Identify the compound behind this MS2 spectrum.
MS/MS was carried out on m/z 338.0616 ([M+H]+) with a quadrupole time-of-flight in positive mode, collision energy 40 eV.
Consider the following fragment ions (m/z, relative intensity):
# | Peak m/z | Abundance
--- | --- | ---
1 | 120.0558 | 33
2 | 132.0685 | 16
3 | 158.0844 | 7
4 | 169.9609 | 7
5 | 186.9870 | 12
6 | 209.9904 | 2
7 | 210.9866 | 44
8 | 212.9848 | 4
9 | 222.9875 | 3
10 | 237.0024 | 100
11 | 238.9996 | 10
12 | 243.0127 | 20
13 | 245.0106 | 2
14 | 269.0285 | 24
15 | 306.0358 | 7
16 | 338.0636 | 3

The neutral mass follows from [M+H]+ as 338.0616 - 1.0073 = 337.0543 Da.
Elemental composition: C13H16BrN5O, +1.5 ppm, RDBE 8.
Candidate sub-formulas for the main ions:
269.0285 C11H14BrN2O+, loss of C2H3N3
243.0127 C9H12BrN2O+, loss of C4H5N3
237.0024 C10H10BrN2+, loss of C3H7N3O
210.9866 C8H8BrN2+, loss of C5H9N3O
120.0558 C6H6N3+, loss of C7H11BrN2O
It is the C13H16BrN5O compound drawn as COC1CC(c2ncn[nH]2)N(c2ccc(Br)c(C)n2)C1.
